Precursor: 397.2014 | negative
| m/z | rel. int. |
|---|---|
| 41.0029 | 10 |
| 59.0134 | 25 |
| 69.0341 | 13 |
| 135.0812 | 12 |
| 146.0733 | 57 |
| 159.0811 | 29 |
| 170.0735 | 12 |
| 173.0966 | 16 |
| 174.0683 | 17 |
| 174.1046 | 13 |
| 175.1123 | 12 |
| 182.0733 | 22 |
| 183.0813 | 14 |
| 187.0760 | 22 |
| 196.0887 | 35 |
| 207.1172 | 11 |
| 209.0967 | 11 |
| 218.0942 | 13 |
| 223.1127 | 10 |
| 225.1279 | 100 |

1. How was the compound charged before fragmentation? [M-H]-
2. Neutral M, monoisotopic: 398.2093
3. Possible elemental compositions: C19H31ClN4O3 (+0.5 ppm), C24H30O5 (-1.6 ppm), C15H32F2N6S2 (-2.8 ppm); 40 CHNOPSFCl formulas within 5 ppm
4. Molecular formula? C24H30O5
5. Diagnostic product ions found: 59.0134 = acetate or sugar cross-ring ion
6. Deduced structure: OC(=O)CCCc1cccc2c1OC1CC(O)C(C=CC(O)C(C)CC#CC)C21
7. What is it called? beraprost
8. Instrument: Orbitrap ID-X
9. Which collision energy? 60% (normalized)
